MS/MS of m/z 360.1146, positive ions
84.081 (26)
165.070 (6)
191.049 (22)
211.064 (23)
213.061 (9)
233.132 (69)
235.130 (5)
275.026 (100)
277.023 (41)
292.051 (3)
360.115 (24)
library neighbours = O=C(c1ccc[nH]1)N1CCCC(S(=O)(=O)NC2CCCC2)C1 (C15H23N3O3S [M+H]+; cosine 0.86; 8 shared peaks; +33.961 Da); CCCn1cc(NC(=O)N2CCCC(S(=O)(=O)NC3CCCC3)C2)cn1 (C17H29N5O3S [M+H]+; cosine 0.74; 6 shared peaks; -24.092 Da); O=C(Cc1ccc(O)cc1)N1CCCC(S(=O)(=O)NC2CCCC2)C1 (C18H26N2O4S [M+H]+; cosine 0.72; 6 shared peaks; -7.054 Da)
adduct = [M+H]+
formula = C15H22ClN3O3S
rdbe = 6
smiles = O=C(c1cc(Cl)c[nH]1)N1CCCC(S(=O)(=O)NC2CCCC2)C1
instrument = Bruker timsTOF Pro 2
collision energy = 20 eV
ccs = 183.4
